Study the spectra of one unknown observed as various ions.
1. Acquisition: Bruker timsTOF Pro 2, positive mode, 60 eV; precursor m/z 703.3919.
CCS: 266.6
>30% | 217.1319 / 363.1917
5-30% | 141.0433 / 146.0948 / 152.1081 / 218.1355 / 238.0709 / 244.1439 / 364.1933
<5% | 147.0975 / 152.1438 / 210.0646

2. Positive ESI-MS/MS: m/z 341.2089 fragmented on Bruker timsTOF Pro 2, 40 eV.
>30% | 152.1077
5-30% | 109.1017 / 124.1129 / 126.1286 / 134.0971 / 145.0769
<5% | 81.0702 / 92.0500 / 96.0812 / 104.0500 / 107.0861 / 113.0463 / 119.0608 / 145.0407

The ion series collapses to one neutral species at 340.2013 from 703.3919 as [2M+Na]+, 340.2016 from 341.2089 as [M+H]+.
Write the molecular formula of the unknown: C18H24N6O. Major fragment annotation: from the [M+H]+ precursor, 152.1077 C9H14NO+, 134.0971 C9H12N+, 126.1286 C8H16N+, 124.1129 C8H14N+, 109.1017 C8H13+. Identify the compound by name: N-[1-(1-phenyl-1H-1,2,3,4-tetrazol-5-yl)ethyl]-octahydro-1H-cyclopenta[b]pyridine-1-carboxamide. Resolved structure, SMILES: CC(NC(=O)N1CCCC2CCCC21)c1nnnn1-c1ccccc1.
